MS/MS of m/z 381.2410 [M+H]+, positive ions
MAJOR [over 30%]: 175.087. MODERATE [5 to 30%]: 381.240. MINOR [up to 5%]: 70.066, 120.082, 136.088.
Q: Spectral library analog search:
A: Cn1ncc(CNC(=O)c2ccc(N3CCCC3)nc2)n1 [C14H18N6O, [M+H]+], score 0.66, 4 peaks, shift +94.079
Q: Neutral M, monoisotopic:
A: 380.2325
Q: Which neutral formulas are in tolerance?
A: C18H37FN2OS2 (+1.6 ppm), C21H28N6O (+3.3 ppm), C19H34F2O5 (-9.7 ppm); 40 CHNOPSFCl formulas within 10 ppm
Q: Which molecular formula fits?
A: C21H28N6O
Q: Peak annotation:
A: 175.087 C10H11N2O+; 136.088 C7H10N3+
Q: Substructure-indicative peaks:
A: 70.066 = pyrrolinium (proline/pyrrolidine immonium)
Q: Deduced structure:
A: CCc1cc(N2CCC(NC(=O)c3ccc(N4CCCC4)nc3)CC2)ncn1
Q: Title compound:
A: N-[1-(6-ethylpyrimidin-4-yl)piperidin-4-yl]-6-(pyrrolidin-1-yl)pyridine-3-carboxamide
Q: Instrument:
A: Bruker timsTOF Pro 2
Q: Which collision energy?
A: stepped 20/40/60 eV
